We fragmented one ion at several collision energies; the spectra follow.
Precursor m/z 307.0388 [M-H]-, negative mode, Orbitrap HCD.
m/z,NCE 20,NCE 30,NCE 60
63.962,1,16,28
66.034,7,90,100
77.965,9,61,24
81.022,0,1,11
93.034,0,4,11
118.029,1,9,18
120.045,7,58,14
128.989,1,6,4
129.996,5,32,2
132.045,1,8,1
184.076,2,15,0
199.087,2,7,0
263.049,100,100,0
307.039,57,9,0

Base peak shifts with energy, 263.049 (C12H11N2O3S-) first, then 66.034 (C4H4N-) at the top of the ramp.
Which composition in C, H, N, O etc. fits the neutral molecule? C13H12N2O5S. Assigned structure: O=C(O)c1cc(S(=O)(=O)NC2COc3ccccc32)c[nH]1.
